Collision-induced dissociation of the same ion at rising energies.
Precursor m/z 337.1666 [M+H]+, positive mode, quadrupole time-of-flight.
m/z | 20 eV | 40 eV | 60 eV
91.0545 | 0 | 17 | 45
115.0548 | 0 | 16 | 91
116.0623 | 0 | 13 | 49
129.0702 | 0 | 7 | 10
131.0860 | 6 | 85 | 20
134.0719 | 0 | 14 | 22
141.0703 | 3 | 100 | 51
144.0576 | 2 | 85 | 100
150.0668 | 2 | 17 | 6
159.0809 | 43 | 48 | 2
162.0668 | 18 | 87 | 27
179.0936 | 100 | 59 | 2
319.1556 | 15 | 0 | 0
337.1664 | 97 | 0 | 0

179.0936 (C8H11N4O+) is most intense at low collision energy but is overtaken by 144.0576 (C8H6N3+) at high collision energy.
Label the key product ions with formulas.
319.1556 C19H19N4O+, 179.0936 C8H11N4O+, 162.0668 C8H8N3O+, 159.0809 C11H11O+, 150.0668 C7H8N3O+, 144.0576 C8H6N3+, 141.0703 C11H9+, 134.0719 C7H8N3+
Formula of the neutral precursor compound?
C19H20N4O2
Predicted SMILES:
Cc1ccccc1C1CC1C(=O)NCCc1nnc(-c2ccco2)[nH]1
